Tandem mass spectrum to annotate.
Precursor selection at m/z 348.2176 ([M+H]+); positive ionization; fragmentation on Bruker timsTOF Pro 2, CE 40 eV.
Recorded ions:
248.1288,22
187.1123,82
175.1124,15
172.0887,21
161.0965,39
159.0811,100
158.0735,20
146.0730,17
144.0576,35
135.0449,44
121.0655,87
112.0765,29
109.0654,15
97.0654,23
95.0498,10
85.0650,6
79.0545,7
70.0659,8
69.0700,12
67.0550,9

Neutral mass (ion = [M+H]+): 348.2176 - 1.0073 = 347.2103 Da.
Accurate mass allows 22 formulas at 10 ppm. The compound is C20H29NO4 (+1.9 ppm, 7 rings plus double bonds).
Explained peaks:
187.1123 C13H15O+, loss of C7H15NO3
161.0965 C11H13O+, loss of C9H17NO3
159.0811 C11H11O+, loss of C9H19NO3
135.0449 C8H7O2+, loss of C12H23NO2
121.0655 C8H9O+, loss of C12H21NO3
Give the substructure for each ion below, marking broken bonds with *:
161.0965 *c1ccc(C2(*)CCOCC2)cc1
159.0811 *c1ccc(C2(*)CCOCC2)cc1
So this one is 2-(1-methoxycyclobutyl)-N-{[4-(4-methoxyphenyl)oxan-4-yl]methyl}acetamide, C20H29NO4, with SMILES COc1ccc(C2(CNC(=O)CC3(OC)CCC3)CCOCC2)cc1.
